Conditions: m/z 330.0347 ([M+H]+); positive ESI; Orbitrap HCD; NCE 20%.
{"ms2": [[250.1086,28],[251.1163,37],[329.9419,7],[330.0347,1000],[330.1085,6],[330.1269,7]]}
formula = C14H12BrN5
fragments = 251.1163 C14H13N5+
smiles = Brc1ccccc1Nc1ncnc2c1ncn2C1CC1
